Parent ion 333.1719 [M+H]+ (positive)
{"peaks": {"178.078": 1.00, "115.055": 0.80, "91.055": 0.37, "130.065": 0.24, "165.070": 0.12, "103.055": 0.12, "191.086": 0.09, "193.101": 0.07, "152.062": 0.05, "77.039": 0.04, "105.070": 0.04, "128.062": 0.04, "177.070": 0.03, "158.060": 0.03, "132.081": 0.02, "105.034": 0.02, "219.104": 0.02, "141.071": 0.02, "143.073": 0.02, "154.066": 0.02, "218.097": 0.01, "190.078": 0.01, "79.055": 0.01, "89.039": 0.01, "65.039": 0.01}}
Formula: C20H20N4O
Diagnostic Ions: 91.055 = benzyl/tropylium, 77.039 = phenyl
Smiles: O=C(CCn1ccnn1)N1CCc2ccccc2C1c1ccccc1
Instrument: Bruker timsTOF Pro 2
Collision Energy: 60 eV
Ccs: 182.5
